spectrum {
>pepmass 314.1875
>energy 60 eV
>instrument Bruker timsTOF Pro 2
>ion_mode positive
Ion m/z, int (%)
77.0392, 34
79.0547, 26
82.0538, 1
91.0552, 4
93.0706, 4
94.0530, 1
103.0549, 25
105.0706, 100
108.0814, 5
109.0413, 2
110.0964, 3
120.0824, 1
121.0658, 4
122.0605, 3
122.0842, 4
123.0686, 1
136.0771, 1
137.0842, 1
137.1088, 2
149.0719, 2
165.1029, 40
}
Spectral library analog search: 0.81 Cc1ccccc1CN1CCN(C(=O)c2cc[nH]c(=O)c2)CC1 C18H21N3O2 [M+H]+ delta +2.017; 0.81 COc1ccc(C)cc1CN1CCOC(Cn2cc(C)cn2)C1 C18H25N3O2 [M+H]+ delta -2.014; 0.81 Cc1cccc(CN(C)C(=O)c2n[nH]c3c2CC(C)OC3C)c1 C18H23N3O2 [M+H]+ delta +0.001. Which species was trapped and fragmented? [M+H]+. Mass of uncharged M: 313.1790. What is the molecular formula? C18H23N3O2. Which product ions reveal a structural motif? 91.0552 = benzyl/tropylium, 77.0392 = phenyl. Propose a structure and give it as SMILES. Cc1ccc(CNC(=O)Cn2nc(C(C)(C)C)ccc2=O)cc1.
